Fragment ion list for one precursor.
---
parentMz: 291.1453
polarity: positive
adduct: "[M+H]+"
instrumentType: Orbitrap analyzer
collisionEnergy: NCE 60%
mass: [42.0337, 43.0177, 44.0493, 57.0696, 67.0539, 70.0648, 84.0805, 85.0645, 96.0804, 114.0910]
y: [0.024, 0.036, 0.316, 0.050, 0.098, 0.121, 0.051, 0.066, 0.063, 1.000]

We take [M+H]+, so the intact neutral weighs 291.1453 - 1.0073 = 290.1380 Da.
My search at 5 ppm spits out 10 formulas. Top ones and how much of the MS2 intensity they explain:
C14H18N4O3 +0.5 ppm, 100%
C9H19ClN8O +3.4 ppm, 100%
C11H19FN4O4 -3.5 ppm, 100%
Candidate C14H18N4O3 preferred (+0.5 ppm, RDBE 8); candidates such as C9H19ClN8O achieve the same coverage only with more heteroatom kinds.
What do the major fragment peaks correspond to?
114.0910 C6H12NO+, loss of C8H7N3O2
96.0804 C6H10N+, loss of C8H9N3O3
85.0645 C5H9O+, loss of C9H10N4O2
84.0805 C5H10N+, loss of C9H9N3O3
70.0648 C4H8N+, loss of C10H11N3O3; pyrrolinium (proline/pyrrolidine immonium)
67.0539 C5H7+, loss of C9H12N4O3
44.0493 C2H6N+, loss of C12H13N3O3
Substructure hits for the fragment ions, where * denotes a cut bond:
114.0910 *CN1CCCC1CO
96.0804 *CC1CCCN1C*
85.0645 *CCCC(*)CO
70.0648 *C1CCCN1*
Confirmed: C(O)C1CCCN1CC(=O)Nc1ccc2[nH]c(=O)[nH]c2c1 (C14H18N4O3).
